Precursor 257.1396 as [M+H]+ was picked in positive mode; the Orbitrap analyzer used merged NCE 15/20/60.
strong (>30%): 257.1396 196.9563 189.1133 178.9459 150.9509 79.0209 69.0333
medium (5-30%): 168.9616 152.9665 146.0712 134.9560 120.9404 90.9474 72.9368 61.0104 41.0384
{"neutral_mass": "256.1324", "candidate_formulas": "C14H16N4O (-0.3 ppm), C14H24S2 (+1.5 ppm), C9H16F4N4 (+4.7 ppm); 7 CHNOPSFCl formulas within 5 ppm", "formula": "C14H16N4O", "groups": "amide, nitrile, pyridine, piperazine", "smiles": "N#Cc1ccc(N2CCN(C(=O)C3CC3)CC2)nc1"}
